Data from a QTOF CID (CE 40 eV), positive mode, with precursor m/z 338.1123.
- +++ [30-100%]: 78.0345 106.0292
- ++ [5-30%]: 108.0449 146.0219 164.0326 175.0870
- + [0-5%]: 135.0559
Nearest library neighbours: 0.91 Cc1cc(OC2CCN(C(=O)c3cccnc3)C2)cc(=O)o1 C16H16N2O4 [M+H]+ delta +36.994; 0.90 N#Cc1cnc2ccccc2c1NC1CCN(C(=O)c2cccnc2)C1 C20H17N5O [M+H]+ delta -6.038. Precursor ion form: [M+H]+. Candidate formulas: C12H24N3O2PS2 (+0.8 ppm), C10H16F5N3O4 (-3.2 ppm), C16H14F3N3O2 (+3.6 ppm); 71 CHNOPSFCl formulas within 10 ppm. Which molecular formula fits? C16H14F3N3O2. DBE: 10. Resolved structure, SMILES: O=C(c1cccnc1)N1CCC(Oc2ccc(C(F)(F)F)cn2)C1.
